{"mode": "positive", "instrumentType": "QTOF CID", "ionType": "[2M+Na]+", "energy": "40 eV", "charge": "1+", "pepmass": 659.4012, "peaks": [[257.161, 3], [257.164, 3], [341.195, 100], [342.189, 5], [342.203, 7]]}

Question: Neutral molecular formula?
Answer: C17H26N4O2
Question: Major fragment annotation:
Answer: 341.195 C17H26N4NaO2+
Question: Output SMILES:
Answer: Cc1nc(C2(NCc3ncc(C(C)(C)C)o3)CCCCC2)no1
Question: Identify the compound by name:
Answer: N-[(5-tert-butyl-1,3-oxazol-2-yl)methyl]-1-(5-methyl-1,2,4-oxadiazol-3-yl)cyclohexan-1-amine
